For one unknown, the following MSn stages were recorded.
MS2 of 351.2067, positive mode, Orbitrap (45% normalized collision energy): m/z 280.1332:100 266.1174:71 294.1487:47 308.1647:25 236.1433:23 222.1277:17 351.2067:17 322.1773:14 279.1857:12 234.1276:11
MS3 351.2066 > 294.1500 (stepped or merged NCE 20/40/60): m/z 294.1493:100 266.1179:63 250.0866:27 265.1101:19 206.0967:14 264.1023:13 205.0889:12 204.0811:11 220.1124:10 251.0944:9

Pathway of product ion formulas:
C22H27N2O2+ -(C3H7N)-> C19H20NO2+
{"adduct": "[M+H]+", "formula": "C22H26N2O2", "np_class": "Alkaloids / Tryptophan alkaloids", "name": "vinpocetine", "smiles": "C1CN2CCCC3(CC)C=C(C(=O)OCC)n4c(c1c1ccccc14)C23", "reported_from": "Catharanthus roseus"}
